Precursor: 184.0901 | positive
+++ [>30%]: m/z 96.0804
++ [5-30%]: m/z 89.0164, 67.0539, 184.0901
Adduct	[M+H]+
Candidate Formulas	C8H13N3S (-1.1 ppm), C7H15ClFNO (+1.1 ppm), C5H11F2N3O2 (+4.9 ppm); 4 CHNOPSFCl formulas within 5 ppm
Formula	C8H13N3S
Groups	tertiary amine; alkyne
Smiles	C#CC(C)(C)N1CNC(=S)NC1
Instrument	Orbitrap ID-X
Collision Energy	NCE 20
